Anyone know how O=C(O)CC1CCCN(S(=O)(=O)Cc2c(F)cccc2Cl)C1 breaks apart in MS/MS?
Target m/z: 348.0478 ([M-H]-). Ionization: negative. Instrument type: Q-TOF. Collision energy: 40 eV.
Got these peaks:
strong (>30%): 142.0870 [C7H12NO2-]
medium (5-30%): 201.9712 201.9750 252.0800 280.0738
weak (<5%): 126.9946 154.0073 208.0891 236.0846 262.0654
CCS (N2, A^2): 171.1
